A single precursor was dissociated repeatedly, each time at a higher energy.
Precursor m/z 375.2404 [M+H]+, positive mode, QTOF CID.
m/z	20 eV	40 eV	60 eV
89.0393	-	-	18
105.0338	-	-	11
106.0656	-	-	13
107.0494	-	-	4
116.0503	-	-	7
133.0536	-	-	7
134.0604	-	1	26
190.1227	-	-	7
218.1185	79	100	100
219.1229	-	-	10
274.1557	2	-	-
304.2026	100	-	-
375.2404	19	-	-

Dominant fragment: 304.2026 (C17H26N3O2+) at low energy, 218.1185 (C13H16NO2+) at high energy.
{"formula": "C20H30N4O3", "smiles": "C1CN(C(=O)c2ccc(CNC(=O)C(C)(C)C)cc2)CCN1C(=O)NCC"}
